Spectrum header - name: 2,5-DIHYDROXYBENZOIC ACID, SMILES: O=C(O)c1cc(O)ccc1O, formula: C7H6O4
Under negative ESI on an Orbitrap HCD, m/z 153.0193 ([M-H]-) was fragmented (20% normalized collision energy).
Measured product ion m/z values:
108.0214 0.18 "C6H4O2-"; 109.0292 1.00 "C6H5O2-";
153.0193 0.49 "C7H5O4-"
